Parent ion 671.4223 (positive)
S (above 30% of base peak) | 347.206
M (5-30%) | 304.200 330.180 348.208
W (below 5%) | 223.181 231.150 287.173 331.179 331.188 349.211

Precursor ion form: [2M+Na]+. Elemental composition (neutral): C16H28N4O3. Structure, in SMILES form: NC(=O)NC(=O)CCN1CCN(C(=O)CC2CCCCC2)CC1. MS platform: Bruker timsTOF Pro 2. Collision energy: stepped 20/40/60 eV. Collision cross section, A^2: 257.0.
